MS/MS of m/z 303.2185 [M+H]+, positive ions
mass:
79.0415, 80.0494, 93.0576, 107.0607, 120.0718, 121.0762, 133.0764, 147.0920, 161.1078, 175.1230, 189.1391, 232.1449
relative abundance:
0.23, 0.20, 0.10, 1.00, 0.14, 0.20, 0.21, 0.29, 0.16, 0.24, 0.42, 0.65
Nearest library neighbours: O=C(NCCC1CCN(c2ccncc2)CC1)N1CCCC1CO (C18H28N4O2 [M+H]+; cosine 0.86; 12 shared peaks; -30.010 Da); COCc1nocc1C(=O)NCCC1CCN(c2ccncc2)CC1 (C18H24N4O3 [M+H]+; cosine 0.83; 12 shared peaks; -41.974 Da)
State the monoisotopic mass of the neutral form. 302.2107
Anyone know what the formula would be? C17H26N4O
Structural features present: urea; pyridine; piperidine
Candidate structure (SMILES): C=CCN(C)C(=O)NCCC1CCN(c2ccncc2)CC1
Instrument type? Bruker timsTOF Pro 2
Collision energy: 60 eV
Collision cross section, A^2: 177.1
